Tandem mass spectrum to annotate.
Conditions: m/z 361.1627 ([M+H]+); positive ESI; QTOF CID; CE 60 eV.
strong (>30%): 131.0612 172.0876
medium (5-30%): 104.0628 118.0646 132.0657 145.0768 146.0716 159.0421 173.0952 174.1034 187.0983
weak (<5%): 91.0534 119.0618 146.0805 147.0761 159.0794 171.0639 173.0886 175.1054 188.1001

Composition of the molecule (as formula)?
C19H19F3N4
Translate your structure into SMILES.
CC(c1ccc(-n2cncn2)cc1)N(C)Cc1cccc(C(F)(F)F)c1
